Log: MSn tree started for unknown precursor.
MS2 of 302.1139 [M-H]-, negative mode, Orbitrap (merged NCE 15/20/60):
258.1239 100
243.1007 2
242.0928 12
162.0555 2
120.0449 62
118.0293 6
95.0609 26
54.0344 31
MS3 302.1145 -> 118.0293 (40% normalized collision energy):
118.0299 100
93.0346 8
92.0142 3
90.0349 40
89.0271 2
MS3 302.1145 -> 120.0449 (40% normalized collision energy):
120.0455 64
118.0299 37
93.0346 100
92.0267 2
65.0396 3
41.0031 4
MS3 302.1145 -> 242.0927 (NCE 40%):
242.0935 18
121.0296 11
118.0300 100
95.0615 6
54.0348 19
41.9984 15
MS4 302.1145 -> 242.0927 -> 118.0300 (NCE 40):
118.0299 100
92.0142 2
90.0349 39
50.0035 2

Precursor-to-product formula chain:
C15H16N3O4- -(C8H12N2O3)-> C7H4NO-
C15H16N3O4- -(C8H10N2O3)-> C7H6NO-
C15H16N3O4- -(C2H4O2)-> C13H12N3O2- -(C6H8N2O)-> C7H4NO-
FORMULA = C15H17N3O4
SMILES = COc1ccc(C(NC(=O)c2cc(C)nn2C)C(=O)O)cc1
